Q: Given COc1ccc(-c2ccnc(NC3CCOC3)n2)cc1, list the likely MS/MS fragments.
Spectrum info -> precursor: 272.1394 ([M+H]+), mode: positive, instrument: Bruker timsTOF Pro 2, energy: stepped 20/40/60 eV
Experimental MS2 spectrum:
272.140 <100>, 202.098 <15>, 229.121 <13>, 159.079 <11>, 184.087 <9>, 187.075 <7>, 257.116 <6>, 226.098 <6>, 183.079 <6>, 244.108 <6>, 185.071 <5>, 133.065 <4>, 158.069 <4>, 254.129 <3>, 186.078 <3>, 211.075 <3>
Collision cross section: 163.2
